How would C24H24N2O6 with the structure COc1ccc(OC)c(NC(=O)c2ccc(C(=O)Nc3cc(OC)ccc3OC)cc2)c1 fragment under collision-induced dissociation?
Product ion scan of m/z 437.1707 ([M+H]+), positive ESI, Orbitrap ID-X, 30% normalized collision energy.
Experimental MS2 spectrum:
225.0780/3 256.0965/31 284.0916/100 288.0868/7
